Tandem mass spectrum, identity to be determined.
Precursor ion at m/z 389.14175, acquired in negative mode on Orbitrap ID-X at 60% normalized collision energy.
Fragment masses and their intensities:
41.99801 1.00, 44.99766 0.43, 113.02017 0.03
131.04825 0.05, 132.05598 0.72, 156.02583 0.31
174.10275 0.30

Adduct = [M+HCOO]-
Formula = C18H18F2N4O
Smiles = CCCn1c(CCNC(=O)c2cc(F)cc(F)c2)nc2cccnc21
Name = 3,5-DIFLUORO-N-(2-{3-PROPYL-3H-IMIDAZO[4,5-B]PYRIDIN-2-YL}ETHYL)BENZAMIDE
